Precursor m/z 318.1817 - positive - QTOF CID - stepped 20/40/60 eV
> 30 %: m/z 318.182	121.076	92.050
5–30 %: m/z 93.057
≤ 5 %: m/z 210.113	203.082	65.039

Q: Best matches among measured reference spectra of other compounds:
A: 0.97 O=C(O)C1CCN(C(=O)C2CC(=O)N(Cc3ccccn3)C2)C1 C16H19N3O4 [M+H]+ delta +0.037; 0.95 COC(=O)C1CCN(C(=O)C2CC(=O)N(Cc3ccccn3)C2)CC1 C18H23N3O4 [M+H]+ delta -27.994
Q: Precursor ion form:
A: [M+H]+
Q: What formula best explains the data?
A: C17H23N3O3
Q: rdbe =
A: 8
Q: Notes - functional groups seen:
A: amide; lactam; pyridine; morpholine
Q: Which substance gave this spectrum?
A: 4-(2-ethylmorpholine-4-carbonyl)-1-[(pyridin-2-yl)methyl]pyrrolidin-2-one
Q: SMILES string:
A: CCC1CN(C(=O)C2CC(=O)N(Cc3ccccn3)C2)CCO1
